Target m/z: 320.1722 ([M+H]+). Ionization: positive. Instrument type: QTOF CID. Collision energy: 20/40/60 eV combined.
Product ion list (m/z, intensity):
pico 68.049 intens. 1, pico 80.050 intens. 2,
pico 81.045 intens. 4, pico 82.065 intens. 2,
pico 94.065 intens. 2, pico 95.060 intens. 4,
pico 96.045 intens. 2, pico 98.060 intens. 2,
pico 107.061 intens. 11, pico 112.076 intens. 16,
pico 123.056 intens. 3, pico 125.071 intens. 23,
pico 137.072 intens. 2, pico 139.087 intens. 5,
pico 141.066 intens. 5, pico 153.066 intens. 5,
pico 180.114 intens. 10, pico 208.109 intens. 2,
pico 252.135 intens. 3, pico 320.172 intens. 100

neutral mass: 319.1644
fragments: 180.114 C9H14N3O+; 153.066 C7H9N2O2+; 125.071 C6H9N2O+; 112.076 C6H10NO+; 107.061 C6H7N2+
formula: C15H21N5O3
groups: tertiary amine; morpholine; pyrazole; pyrimidine
smiles: Cn1c(CN2CCOC(Cn3cccn3)C2)cc(=O)n(C)c1=O
name: 1,3-dimethyl-6-({2-[(1H-pyrazol-1-yl)methyl]morpholin-4-yl}methyl)-1,2,3,4-tetrahydropyrimidine-2,4-dione
